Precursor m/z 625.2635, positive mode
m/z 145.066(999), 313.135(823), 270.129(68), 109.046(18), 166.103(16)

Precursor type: [2M+H]+. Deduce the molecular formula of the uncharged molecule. C18H17FN2O2. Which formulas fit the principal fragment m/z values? 313.135 C18H18FN2O2+, 270.129 C17H17FNO+. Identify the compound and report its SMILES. c1ccc(CN2C(=O)NC3CC2(C)Oc2ccccc23)c(F)c1. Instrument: Bruker timsTOF Pro 2. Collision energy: 40 eV. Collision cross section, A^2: 233.3.
